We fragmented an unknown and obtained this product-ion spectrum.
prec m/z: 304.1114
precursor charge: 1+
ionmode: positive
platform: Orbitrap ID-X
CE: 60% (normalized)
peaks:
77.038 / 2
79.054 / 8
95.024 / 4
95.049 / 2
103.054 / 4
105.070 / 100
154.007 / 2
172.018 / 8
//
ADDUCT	[M+H]+
FORMULA	C15H17N3O2S
SMILES	CCOC(=O)c1cnc(SCc2ccc(C)cc2)nc1N
